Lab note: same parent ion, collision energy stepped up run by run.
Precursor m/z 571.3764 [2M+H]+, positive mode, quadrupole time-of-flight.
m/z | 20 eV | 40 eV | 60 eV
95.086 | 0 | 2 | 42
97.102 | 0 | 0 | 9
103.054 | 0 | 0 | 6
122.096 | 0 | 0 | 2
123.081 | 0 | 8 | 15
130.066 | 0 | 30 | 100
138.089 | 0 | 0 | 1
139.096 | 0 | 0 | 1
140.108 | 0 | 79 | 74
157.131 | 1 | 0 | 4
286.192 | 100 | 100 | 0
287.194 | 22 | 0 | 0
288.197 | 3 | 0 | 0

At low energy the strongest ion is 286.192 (C17H24N3O+), but at high energy 130.066 (C9H8N+) outgrows it.
Peak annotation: 286.192 C17H24N3O+, 140.108 C8H14NO+, 130.066 C9H8N+, 123.081 C8H11O+, 95.086 C7H11+. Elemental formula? C17H23N3O. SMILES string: c1ccc(C(C)NCC2CCC(C(N)=O)CC2)cc1C#N. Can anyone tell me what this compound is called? 4-({[1-(3-cyanophenyl)ethyl]amino}methyl)cyclohexane-1-carboxamide.
